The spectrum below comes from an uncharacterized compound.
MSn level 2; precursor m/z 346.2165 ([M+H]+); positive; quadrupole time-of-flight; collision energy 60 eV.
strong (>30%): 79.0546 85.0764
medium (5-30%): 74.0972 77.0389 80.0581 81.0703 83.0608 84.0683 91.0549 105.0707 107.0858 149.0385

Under [M+H]+, neutral M equals 346.2165 - 1.0073 = 345.2092 Da.
Accurate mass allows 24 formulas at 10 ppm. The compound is C16H31N3O3S (+1.8 ppm, 3 rings plus double bonds).
Product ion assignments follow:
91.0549 C7H7+, loss of C9H25N3O3S
85.0764 C4H9N2+, loss of C12H23NO3S
83.0608 C4H7N2+, loss of C12H25NO3S
81.0703 C6H9+, loss of C10H23N3O3S
79.0546 C6H7+, loss of C10H25N3O3S
77.0389 C6H5+, loss of C10H27N3O3S
74.0972 C4H12N+, loss of C12H20N2O3S
Interpreted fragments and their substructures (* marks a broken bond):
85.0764 *N1CCN(*)CC1
83.0608 *N1CCN(*)CC1
81.0703 *CC1CCCC1
74.0972 *N(CC)CC
Our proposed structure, CCN(CC)S(=O)(=O)N1CCN(C(=O)CCC2CCCC2)CC1, matches the formula C16H31N3O3S.
